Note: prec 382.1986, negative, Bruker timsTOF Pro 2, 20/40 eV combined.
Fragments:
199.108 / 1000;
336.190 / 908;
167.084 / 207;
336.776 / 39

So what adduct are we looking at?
[M+HCOO]-
Formula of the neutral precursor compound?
C17H27N3O4
Main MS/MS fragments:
336.190 C17H26N3O4-; 199.108 C9H15N2O3-; 167.084 C8H11N2O2-
Degree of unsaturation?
6
2D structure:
CCc1noc(CC)c1CNC(=O)CN1CCCCC(OC)C1=O
